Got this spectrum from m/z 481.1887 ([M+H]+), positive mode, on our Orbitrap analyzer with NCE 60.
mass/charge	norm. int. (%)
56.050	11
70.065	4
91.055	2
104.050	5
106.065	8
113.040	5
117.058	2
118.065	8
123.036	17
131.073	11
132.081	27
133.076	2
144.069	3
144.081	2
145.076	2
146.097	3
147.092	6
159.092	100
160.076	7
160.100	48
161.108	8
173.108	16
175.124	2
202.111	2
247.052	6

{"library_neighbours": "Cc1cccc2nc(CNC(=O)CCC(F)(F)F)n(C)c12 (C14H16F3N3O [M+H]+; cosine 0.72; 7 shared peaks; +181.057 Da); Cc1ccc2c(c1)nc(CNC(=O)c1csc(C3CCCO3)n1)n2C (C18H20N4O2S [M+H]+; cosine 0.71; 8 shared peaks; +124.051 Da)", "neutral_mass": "480.1809", "formula": "C25H25FN4O5", "smiles": "CCOC(=O)c1nn(-c2ccc(F)cc2)c(=O)cc1OCC(=O)N1CCN(c2ccccc2)CC1"}
